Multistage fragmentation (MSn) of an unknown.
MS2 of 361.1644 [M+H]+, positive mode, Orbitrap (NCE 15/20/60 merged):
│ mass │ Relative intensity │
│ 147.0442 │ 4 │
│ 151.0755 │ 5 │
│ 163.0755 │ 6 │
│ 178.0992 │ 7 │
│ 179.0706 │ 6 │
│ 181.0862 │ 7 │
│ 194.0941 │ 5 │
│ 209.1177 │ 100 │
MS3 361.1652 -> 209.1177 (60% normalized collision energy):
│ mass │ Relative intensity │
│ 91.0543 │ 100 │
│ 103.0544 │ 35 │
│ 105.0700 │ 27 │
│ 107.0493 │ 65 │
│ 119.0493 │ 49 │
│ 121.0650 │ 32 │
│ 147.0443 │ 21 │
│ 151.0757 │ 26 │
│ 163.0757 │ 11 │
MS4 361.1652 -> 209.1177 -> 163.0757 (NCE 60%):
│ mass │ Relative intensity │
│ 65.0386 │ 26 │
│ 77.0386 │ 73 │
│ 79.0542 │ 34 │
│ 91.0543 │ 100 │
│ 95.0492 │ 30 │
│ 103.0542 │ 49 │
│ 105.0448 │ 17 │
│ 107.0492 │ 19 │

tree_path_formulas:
C20H25O6+ -(C8H8O3)-> C12H17O3+ -(C2H6O)-> C10H11O2+
1. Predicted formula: C20H24O6
2. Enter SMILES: COc1cc(C=O)ccc1OC(C)Cc1cc(OC)c(OC)c(OC)c1
